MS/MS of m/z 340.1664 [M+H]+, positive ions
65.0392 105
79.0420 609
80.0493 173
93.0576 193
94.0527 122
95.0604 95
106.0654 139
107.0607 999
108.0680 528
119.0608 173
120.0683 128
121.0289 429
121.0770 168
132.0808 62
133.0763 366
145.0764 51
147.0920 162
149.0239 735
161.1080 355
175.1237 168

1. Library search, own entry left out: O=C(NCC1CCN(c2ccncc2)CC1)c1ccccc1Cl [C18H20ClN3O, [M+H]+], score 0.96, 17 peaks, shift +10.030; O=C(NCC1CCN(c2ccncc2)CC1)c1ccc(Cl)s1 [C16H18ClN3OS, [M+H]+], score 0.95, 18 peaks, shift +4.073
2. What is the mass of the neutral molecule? 339.1583
3. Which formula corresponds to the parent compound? C19H21N3O3
4. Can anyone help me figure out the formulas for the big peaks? 149.0239 C8H5O3+, 121.0289 C7H5O2+, 108.0680 C6H8N2+, 107.0607 C6H7N2+, 79.0420 C5H5N+
5. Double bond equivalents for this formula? 11
6. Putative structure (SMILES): O=C(O)c1ccc(C(=O)NCC2CCN(c3ccncc3)CC2)cc1
7. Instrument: Bruker timsTOF Pro 2
8. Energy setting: 60 eV
9. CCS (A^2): 190.6
